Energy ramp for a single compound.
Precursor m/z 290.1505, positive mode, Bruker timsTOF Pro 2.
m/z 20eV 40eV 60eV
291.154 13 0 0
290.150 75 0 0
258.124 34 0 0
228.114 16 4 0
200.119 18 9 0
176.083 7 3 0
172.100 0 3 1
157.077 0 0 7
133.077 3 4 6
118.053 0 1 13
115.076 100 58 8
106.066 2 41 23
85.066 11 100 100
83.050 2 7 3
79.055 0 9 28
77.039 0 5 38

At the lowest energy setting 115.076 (C6H11O2+) is the base peak; at the highest, 85.066 (C5H9O+) is.
{"adduct": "[M+H]+", "formula": "C15H19N3O3", "smiles": "CCc1ccnc(-c2noc(C3(OC)CCOCC3)n2)c1"}
